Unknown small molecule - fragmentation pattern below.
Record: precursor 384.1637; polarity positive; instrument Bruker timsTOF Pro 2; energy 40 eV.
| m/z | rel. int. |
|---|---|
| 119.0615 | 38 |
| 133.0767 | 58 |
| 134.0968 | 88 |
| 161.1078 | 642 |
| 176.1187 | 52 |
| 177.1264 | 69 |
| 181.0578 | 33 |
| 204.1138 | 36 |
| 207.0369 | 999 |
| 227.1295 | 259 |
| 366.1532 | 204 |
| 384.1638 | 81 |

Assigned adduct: [M+H]+. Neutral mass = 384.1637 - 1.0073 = 383.1564 Da.
For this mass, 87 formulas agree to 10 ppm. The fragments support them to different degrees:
C15H25N7OS2 +0.6 ppm, 98%
C20H19F2N5O +1.7 ppm, 100%
C14H21N7O6 +2.9 ppm, 97%
C20H19F2N5O and C15H25N7OS2 explain the fragments about equally well. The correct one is C20H19F2N5O (+1.7 ppm, RDBE 13).
Interpretation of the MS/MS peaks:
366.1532 C20H18F2N5+, loss of water (H2O)
207.0369 C10H5F2N2O+, loss of C10H15N3
204.1138 C11H14N3O+, loss of C9H6F2N2
181.0578 C9H7F2N2+, loss of C11H13N3O
176.1187 C10H14N3+, loss of C10H6F2N2O
161.1078 C10H13N2+, loss of C10H7F2N3O
Fragments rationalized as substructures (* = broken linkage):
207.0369 *C(=O)c1ccn(-c2c(F)cccc2F)n1
204.1138 *C(=O)Nc1ccc(N2CCCCC2)cn1
181.0578 *c1ccn(-c2c(F)cccc2F)n1
176.1187 *Nc1ccc(N2CCCCC2)cn1
Our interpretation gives 1-(2,6-difluorophenyl)-N-[5-(piperidin-1-yl)pyridin-2-yl]-1H-pyrazole-3-carboxamide (C20H19F2N5O): O=C(Nc1ccc(N2CCCCC2)cn1)c1ccn(-c2c(F)cccc2F)n1
